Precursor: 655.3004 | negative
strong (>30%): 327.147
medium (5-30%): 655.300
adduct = [2M-H]-
formula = C17H20N4O3
instrument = Bruker timsTOF Pro 2
collision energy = 20 eV
ccs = 260.5
